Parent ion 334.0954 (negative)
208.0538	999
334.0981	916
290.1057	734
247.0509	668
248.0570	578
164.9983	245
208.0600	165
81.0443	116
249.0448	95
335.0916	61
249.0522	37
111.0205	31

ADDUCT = [M-H]-
CANDIDATE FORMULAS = C16H18ClN3O3 (-3.0 ppm), C14H17ClF3N3O (+4.3 ppm), C14H17N5O3S (-7.6 ppm); 70 CHNOPSFCl formulas within 10 ppm
FORMULA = C16H18ClN3O3
PRECURSOR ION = C16H17ClN3O3-
SMILES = CC(C)N(Cc1cccc(Cl)c1)C(=O)Cn1cc(C(=O)O)cn1
INSTRUMENT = Bruker timsTOF Pro 2
COLLISION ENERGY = 20 eV
CCS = 196.8
